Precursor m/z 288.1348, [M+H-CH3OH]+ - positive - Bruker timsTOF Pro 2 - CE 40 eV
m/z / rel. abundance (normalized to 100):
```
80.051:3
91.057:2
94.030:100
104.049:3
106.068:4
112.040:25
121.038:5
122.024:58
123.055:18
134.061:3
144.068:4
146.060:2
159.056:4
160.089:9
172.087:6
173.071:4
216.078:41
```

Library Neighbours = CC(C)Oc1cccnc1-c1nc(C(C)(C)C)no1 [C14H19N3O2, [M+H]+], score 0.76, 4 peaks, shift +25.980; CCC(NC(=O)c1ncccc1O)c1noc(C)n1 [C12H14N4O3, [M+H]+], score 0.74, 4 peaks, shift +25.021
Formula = C16H21N3O4
Precursor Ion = C15H18N3O3+
Fragments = 216.078 C11H10N3O2+, 122.024 C6H4NO2+, 94.030 C5H4NO+
Smiles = COC1(c2noc(-c3ncccc3OC(C)C)n2)CCOCC1
